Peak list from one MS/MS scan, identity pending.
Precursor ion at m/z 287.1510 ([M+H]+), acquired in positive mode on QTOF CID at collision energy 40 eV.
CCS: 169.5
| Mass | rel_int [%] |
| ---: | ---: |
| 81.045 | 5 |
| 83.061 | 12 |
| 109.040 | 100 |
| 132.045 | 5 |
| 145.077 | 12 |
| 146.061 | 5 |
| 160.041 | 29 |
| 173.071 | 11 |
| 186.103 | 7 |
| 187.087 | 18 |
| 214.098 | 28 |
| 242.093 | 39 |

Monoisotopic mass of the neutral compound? 286.1430. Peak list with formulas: 242.093 C13H12N3O2+, 214.098 C12H12N3O+, 187.087 C11H11N2O+, 173.071 C10H9N2O+, 160.041 C9H6NO2+, 145.077 C9H9N2+, 109.040 C5H5N2O+, 83.061 C4H7N2+. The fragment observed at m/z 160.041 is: C9H6NO2+. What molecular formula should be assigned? C15H18N4O2. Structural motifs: amide, benzene ring, imidazole. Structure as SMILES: CCNC(=O)c1ccc(C)c(NC(=O)c2cncn2C)c1.
